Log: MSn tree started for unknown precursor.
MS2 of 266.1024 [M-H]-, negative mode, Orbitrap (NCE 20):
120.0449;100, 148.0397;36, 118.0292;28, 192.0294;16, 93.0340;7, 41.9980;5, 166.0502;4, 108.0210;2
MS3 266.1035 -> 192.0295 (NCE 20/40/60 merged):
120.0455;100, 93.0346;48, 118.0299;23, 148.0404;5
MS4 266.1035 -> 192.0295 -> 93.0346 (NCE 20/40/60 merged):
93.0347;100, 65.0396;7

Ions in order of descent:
C13H16NO5- -(C4H10O)-> C9H6NO4- -(C3HNO3)-> C6H5O-
1. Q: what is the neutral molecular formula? C13H17NO5
2. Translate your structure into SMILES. CC(C)(C)OC(=O)NC(C(=O)O)c1ccc(O)cc1
